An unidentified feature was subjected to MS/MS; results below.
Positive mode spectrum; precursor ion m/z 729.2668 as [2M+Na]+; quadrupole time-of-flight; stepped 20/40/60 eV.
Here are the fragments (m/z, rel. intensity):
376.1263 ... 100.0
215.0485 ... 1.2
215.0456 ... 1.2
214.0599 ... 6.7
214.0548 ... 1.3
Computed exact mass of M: 353.1376
Fragment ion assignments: 376.1263 C19H19N3NaO4+, 214.0599 C11H8N3O2+
What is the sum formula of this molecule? C19H19N3O4
Contained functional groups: carboxylic acid, amide, benzene ring, imidazole
What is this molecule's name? 3-(2-methylphenyl)-3-[2-(2-oxo-2,3-dihydro-1H-1,3-benzodiazol-1-yl)acetamido]propanoic acid
Suggested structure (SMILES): Cc1ccccc1C(CC(=O)O)NC(=O)Cn1c(=O)[nH]c2ccccc21
